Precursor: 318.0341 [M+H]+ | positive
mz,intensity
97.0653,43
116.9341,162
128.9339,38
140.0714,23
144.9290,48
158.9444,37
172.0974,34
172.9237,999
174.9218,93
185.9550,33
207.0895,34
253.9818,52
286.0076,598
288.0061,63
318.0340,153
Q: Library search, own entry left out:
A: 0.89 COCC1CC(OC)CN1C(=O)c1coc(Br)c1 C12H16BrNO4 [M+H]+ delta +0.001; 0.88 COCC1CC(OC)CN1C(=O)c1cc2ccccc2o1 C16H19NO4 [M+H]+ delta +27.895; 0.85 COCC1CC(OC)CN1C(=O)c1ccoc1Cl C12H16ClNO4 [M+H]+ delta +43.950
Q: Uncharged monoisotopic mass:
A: 317.0263
Q: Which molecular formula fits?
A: C12H16BrNO4
Q: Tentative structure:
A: COCC1CC(OC)CN1C(=O)c1occc1Br
Q: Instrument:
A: Bruker timsTOF Pro 2
Q: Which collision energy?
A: stepped 20/40/60 eV
Q: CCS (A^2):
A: 158.5
